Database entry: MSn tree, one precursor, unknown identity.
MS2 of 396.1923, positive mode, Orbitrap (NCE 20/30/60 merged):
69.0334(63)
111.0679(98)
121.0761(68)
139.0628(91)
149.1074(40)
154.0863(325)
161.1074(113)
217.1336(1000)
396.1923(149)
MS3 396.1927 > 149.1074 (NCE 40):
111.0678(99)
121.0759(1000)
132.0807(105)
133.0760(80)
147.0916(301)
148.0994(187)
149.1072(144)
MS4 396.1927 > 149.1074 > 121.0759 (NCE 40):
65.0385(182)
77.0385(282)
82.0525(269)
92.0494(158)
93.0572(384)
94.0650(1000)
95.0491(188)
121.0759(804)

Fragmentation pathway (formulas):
C22H26N3O4+ -(C13H13NO4)-> C9H13N2+ -(C2H4)-> C7H9N2+
{"adduct": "[M+H]+", "formula": "C22H25N3O4", "smiles": "COc1cc(NC(=O)Nc2ccc3c(c2)CCCN3C(=O)C2CC2)cc(OC)c1"}
